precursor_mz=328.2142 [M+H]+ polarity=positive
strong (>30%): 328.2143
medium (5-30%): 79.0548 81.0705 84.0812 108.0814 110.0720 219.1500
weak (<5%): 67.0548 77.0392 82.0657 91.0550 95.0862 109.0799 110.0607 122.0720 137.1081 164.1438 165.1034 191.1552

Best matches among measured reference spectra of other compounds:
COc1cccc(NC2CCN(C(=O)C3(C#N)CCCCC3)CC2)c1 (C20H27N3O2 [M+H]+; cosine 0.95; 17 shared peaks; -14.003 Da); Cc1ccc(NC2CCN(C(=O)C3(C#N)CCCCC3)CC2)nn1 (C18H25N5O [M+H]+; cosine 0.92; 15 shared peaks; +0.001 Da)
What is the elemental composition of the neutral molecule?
C18H25N5O
Fragment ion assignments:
219.1500 C13H19N2O+, 191.1552 C12H19N2+, 110.0720 C5H8N3+, 110.0607 C6H8NO+, 108.0814 C7H10N+, 84.0812 C5H10N+, 81.0705 C6H9+, 79.0548 C6H7+
Hallmark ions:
84.0812 = tetrahydropyridinium (piperidine type)
Resolved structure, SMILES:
CN(c1cccnn1)C1CCN(C(=O)C2(C#N)CCCCC2)CC1
MS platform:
Bruker timsTOF Pro 2
Which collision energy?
20/40/60 eV combined
Collision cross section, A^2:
179.0
